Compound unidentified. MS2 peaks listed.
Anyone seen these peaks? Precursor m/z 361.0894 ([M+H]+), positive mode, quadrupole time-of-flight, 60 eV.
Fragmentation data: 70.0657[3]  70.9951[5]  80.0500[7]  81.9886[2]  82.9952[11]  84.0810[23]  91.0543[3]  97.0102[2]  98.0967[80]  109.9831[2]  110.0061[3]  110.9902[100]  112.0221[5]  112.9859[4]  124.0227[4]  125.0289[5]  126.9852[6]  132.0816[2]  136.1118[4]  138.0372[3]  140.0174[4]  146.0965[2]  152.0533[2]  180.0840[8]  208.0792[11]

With [M+H]+ as the ion type, we get M = 361.0894 - 1.0073 = 360.0821.
A 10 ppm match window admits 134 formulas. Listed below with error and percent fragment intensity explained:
C13H18FN4O3PS 0.0 ppm, 100%
C12H14F2N6O3S +1.4 ppm, 100%
C9H15F3N6O4S -1.8 ppm, 100%
C14H20N2O5S2 +2.1 ppm, 100%
Peak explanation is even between C14H20N2O5S2 and C12H14F2N6O3S. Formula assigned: C14H20N2O5S2 (+2.1 ppm, RDBE 6).
With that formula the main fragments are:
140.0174 C6H6NOS+, loss of C8H15NO4S
126.9852 C5H3O2S+, loss of C9H18N2O3S
124.0227 C6H6NS+, loss of C8H15NO5S
112.0221 C5H6NS+, loss of C9H15NO5S
110.9902 C5H3OS+, loss of C9H18N2O4S
98.0967 C6H12N+, loss of C8H9NO5S2
84.0810 C5H10N+, loss of C9H11NO5S2; tetrahydropyridinium (piperidine type)
82.9952 C4H3S+, loss of C10H18N2O5S
80.0500 C5H6N+, loss of C9H15NO5S2
Cleaved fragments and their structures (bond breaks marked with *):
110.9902 *C(=O)c1ccc(*)s1
98.0967 *N1CCC(C)CC1
84.0810 *C1CCN(*)CC1
82.9952 *c1ccc(*)s1
Here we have (2S)-2-({5-[(4-methylpiperidin-1-yl)sulfonyl]thiophen-2-yl}formamido)propanoic acid, C14H20N2O5S2, whose SMILES is CC1CCN(S(=O)(=O)c2ccc(C(=O)NC(C)C(=O)O)s2)CC1.
